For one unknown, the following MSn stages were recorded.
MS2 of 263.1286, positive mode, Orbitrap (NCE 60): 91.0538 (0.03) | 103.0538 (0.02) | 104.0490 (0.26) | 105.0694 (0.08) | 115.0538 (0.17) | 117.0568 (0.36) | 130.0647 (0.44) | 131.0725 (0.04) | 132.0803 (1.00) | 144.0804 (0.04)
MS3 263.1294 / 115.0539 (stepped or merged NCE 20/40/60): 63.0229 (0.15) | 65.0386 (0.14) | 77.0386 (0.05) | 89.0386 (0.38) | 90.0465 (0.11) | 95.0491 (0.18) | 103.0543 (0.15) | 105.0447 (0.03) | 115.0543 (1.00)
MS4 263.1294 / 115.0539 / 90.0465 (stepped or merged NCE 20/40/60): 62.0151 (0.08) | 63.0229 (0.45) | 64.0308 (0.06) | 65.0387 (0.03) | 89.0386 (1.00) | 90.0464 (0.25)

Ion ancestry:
C16H15N4+, minus C7H8N4 gives C9H7+, minus C2H gives C7H6+
- Name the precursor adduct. [M+H]+
- From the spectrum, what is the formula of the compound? C16H14N4
- Write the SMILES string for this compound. N#Cc1cccc(N2CCC=C(c3ccncc3)C2)n1
